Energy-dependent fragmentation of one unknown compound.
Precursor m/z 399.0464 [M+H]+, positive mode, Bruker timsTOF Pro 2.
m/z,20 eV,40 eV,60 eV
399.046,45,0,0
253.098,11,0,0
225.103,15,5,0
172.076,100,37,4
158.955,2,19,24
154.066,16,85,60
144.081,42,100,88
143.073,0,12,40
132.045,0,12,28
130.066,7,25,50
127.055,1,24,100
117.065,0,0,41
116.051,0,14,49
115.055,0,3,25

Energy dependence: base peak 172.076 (C11H10NO+) at low CE -> 127.055 (C10H7+) at high CE.
{"formula": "C18H15BrN4O2", "smiles": "O=C(c1cc(Cn2cc(Br)cn2)on1)N1CC2(CC2)c2ccccc21"}
